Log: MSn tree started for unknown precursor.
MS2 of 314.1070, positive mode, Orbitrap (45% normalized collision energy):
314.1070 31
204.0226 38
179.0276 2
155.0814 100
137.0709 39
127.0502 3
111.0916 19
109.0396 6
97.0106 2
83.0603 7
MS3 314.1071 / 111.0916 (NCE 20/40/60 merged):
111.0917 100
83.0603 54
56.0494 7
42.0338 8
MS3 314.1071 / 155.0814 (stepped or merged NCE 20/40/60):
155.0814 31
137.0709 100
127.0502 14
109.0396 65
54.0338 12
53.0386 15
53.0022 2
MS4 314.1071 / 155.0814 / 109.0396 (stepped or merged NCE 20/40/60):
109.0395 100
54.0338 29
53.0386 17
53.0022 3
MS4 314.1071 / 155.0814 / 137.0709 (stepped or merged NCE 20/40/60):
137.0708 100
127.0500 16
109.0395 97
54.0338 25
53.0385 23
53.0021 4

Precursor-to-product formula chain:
C15H16N5OS+, minus C9H5N3OS gives C6H11N2+
ADDUCT	[M+H]+
FORMULA	C15H15N5OS
SMILES	c1(C)cc(C(=O)Nc2nc(-c3cccnc3)cs2)nn1CC
